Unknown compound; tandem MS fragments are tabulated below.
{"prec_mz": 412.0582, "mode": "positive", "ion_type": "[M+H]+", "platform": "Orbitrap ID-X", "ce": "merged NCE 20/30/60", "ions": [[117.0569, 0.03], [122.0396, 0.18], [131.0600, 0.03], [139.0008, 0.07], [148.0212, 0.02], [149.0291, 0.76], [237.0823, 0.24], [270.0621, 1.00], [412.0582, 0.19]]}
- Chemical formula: C20H14FN3O2S2
- Detected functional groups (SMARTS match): aniline nitrogen; sulfonamide; benzene ring; pyridine; thiazole; aryl fluoride
- What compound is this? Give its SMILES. O=S(=O)(Nc1ccccc1-c1csc(-c2ccccc2F)n1)c1cccnc1
